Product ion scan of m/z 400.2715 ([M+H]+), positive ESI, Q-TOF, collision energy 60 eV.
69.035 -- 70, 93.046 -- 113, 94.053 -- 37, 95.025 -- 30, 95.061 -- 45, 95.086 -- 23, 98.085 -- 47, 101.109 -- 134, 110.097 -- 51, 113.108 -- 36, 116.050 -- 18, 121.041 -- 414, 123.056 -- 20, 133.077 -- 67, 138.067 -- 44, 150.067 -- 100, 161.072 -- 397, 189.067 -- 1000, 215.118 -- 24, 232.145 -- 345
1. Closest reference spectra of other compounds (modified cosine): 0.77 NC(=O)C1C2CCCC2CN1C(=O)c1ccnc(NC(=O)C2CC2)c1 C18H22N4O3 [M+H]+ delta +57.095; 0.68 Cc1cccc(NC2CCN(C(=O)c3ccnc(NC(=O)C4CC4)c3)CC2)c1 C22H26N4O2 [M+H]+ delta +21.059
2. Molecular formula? C22H33N5O2
3. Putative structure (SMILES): n1ccc(C(=O)N2CCC(C)(CN3CCN(C)CC3)CC2)cc1NC(=O)C1CC1
